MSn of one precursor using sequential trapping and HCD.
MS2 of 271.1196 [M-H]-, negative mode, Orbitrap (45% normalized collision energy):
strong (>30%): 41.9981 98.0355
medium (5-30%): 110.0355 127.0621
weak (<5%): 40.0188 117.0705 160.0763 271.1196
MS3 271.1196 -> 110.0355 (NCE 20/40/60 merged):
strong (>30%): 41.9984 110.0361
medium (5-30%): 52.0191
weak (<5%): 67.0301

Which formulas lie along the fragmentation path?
C14H15N4O2- -(C10H11NO)-> C4H4N3O-
Question: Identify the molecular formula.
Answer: C14H16N4O2
Question: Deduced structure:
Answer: O=C(NCCc1n[nH]c(=O)[nH]1)C1CC1c1ccccc1
